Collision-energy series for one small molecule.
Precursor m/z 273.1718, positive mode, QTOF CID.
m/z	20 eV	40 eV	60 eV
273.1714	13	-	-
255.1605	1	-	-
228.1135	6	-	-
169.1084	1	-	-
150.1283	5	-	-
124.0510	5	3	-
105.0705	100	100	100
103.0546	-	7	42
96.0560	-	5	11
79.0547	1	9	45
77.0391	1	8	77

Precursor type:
[M+H]+
Assign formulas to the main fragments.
105.0705 C8H9+; 103.0546 C8H7+; 96.0560 C4H6N3+; 79.0547 C6H7+; 77.0391 C6H5+
Chemical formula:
C15H20N4O
In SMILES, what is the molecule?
CCN(Cc1ccccc1C)C(=O)CCc1nnc[nH]1
